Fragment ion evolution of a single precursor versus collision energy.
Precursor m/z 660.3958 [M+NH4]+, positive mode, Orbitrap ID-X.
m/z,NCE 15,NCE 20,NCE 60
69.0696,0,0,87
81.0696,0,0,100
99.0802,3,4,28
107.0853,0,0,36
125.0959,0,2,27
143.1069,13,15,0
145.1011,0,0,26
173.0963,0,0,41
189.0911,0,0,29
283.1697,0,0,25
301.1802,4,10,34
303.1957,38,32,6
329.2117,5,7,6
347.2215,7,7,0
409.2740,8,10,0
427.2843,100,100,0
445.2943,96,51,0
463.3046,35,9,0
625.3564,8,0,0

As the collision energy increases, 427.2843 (C27H39O4+) gives way to 81.0696 (C6H9+) as the dominant ion.
1. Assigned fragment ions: 463.3046 C27H43O6+; 445.2943 C27H41O5+; 427.2843 C27H39O4+; 409.2740 C27H37O3+; 303.1957 C19H27O3+; 301.1802 C19H25O3+; 283.1697 C19H23O2+; 189.0911 C12H13O2+
2. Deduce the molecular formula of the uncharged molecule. C33H54O12
3. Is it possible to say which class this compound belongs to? Bile acids, alcohols and derivatives
4. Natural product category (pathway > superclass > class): Terpenoids; Steroids; Ecdysteroids
5. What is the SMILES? CC(C)(CCC(O)C(C)(O)C1CCC2(O)C3=CC(=O)C4CC(O)C(O)CC4(C)C3CCC12C)OC1OC(CO)C(O)C(O)C1O
6. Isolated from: Rhaponticum carthamoides, Pfaffia iresinoides
